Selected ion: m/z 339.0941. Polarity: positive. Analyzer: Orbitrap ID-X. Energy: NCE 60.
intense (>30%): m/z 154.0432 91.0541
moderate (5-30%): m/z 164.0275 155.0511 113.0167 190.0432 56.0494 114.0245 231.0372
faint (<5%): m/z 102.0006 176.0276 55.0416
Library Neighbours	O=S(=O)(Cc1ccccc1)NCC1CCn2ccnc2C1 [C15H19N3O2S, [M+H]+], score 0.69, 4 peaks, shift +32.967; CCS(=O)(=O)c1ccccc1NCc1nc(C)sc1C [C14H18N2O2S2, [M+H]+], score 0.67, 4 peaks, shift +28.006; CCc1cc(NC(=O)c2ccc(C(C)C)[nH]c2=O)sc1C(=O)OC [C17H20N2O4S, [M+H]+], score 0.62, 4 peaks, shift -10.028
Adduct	[M+H]+
Candidate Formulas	C14H18N4O2S2 (-0.9 ppm), C12H12F2N8S (-1.6 ppm), C10H15FN4O8 (-1.7 ppm), C16H16ClF5 (+2.2 ppm), C16H19ClN2O2S (+3.7 ppm); 53 CHNOPSFCl formulas within 5 ppm
Formula	C14H18N4O2S2
Diagnostic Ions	91.0541 = benzyl/tropylium
Groups	sulfonamide; benzene ring
Smiles	Cc1nsc(N(C)C2CN(S(=O)(=O)Cc3ccccc3)C2)n1
